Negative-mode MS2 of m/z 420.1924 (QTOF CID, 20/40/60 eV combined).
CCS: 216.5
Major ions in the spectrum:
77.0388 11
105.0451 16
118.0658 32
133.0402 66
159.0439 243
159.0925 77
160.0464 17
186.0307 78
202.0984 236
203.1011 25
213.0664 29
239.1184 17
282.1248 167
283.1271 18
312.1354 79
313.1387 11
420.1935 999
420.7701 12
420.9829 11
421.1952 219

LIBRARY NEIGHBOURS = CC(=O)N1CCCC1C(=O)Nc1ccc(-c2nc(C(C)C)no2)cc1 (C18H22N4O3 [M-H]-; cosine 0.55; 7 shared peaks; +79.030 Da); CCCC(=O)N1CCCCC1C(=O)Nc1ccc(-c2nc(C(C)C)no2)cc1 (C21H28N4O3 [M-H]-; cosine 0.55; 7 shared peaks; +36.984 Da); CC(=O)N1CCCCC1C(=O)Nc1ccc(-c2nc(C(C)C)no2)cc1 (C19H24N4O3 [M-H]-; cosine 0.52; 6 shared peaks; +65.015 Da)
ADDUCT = [M-H]-
FORMULA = C24H27N3O4
FRAGMENTS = 312.1354 C17H18N3O3-; 282.1248 C16H16N3O2-; 202.0984 C11H12N3O-; 186.0307 C9H4N3O2-; 159.0925 C10H11N2-; 159.0439 C10H7O2-; 118.0658 C8H8N-
NAME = 4-(benzyloxy)-N-{4-[3-(propan-2-yl)-1,2,4-oxadiazol-5-yl]phenyl}oxane-4-carboxamide
SMILES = CC(C)c1noc(-c2ccc(NC(=O)C3(OCc4ccccc4)CCOCC3)cc2)n1
